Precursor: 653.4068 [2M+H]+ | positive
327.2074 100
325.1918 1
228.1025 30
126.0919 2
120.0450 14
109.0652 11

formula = C20H26N2O2
smiles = CCc1ccc(CNc2ccc(C(=O)N3CCCCC3C)cc2)o1
instrument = Bruker timsTOF Pro 2
collision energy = stepped 20/40/60 eV
ccs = 262.6
